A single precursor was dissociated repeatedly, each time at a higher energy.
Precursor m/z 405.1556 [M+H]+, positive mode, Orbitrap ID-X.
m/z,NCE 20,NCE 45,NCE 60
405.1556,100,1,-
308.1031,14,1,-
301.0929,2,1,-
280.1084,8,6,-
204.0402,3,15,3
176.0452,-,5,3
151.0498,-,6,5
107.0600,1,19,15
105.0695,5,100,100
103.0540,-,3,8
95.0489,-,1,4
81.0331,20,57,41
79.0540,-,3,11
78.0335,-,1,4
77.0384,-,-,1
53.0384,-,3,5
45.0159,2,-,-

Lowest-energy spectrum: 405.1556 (C22H21N4O4+) on top. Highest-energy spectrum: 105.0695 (C8H9+) on top.
Fragments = 308.1031 C17H14N3O3+; 204.0402 C9H6N3O3+; 105.0695 C8H9+; 81.0331 C5H5O+; 79.0540 C6H7+
Formula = C22H20N4O4
Smiles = O=C(Cn1c(=O)n(CCc2ccccc2)c(=O)c2ncccc21)NCc1ccco1
